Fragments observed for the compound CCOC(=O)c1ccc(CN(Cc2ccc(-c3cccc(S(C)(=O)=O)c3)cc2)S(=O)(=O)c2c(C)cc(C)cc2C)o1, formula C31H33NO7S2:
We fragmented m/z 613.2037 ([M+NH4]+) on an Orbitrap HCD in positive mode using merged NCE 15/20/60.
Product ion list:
"69.0332","2"
"79.0175","9"
"81.0332","3"
"95.0125","3"
"97.0281","11"
"119.0853","5"
"125.0231","53"
"139.0575","2"
"153.0545","100"
"165.0699","3"
"166.0777","16"
"168.0655","6"
"183.0475","6"
"198.0676","2"
"212.0742","9"
"245.0633","63"
"273.1491","8"
"385.1113","3"
